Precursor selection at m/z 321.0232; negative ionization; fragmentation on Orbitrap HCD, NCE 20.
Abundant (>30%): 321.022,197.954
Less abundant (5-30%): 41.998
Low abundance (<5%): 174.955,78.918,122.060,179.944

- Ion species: [M-H]-
- Molecule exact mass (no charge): 322.0317
- Deduce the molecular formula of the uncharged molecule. C14H15BrN2O2
- Fragment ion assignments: 197.954 C7H5BrNO-; 78.918 Br-; 41.998 CNO-
- Peaks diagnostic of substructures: 78.918 = bromide, 41.998 = cyanate
- Structure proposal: O=C(NC1CC(=O)N(C2CC2)C1)c1ccc(Br)cc1
- Name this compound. 4-bromo-N-(1-cyclopropyl-5-oxopyrrolidin-3-yl)benzamide
